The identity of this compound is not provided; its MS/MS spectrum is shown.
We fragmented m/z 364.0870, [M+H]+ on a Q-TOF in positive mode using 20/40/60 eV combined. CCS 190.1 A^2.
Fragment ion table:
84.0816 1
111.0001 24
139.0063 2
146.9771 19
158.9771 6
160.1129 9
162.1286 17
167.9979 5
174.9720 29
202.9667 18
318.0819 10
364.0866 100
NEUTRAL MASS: 363.0793
FORMULA: C19H19Cl2NO2
RDBE: 10
NAME: 2-(3,4-dichlorophenyl)-2-(4-phenylpiperidin-1-yl)acetic acid
SMILES: O=C(O)C(c1ccc(Cl)c(Cl)c1)N1CCC(c2ccccc2)CC1
